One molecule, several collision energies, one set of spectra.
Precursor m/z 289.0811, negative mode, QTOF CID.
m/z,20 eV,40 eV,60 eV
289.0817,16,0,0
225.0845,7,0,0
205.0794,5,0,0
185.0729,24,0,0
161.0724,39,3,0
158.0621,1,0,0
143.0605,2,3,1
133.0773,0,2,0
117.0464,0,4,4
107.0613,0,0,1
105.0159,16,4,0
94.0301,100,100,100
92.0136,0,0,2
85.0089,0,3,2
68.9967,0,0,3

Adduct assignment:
[M-H]-
Which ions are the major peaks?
161.0724 C9H9N2O-, 105.0159 C4H3F2O-, 94.0301 C5H4NO-
State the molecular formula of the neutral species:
C12H13F3N2O3
Can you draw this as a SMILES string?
O=C(O)c1cccnc1N1CCOC(CC(F)(F)F)C1
Title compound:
2-[2-(2,2,2-trifluoroethyl)morpholin-4-yl]pyridine-3-carboxylic acid
